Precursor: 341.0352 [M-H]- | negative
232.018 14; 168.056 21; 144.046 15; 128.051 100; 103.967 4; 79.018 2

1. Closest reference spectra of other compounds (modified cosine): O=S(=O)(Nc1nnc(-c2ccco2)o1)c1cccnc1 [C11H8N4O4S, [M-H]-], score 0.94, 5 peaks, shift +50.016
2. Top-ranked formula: C15H10N4O4S
3. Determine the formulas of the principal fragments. 128.051 C9H6N-
4. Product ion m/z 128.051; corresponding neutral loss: C6H3N3O4S
5. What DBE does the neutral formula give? 13
6. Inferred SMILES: O=S(=O)(Nc1nnc(-c2ccco2)o1)c1cccc2ncccc12
7. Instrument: Bruker timsTOF Pro 2
8. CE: 60 eV
9. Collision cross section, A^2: 175.6
